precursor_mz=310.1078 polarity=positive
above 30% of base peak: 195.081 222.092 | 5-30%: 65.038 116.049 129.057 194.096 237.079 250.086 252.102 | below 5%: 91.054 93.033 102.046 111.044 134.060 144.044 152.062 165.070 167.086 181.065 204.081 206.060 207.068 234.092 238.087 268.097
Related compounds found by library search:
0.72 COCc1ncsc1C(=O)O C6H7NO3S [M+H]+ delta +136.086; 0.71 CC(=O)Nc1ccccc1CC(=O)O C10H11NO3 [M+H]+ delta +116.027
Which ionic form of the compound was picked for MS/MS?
[M+H]+
Q: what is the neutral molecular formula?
C18H15NO4
Parent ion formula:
C18H16NO4+
Inferred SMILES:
COC(=O)c1nc(C)c2cc(Oc3ccccc3)ccc2c1O
Which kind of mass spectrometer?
Orbitrap ID-X
CE:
NCE 60
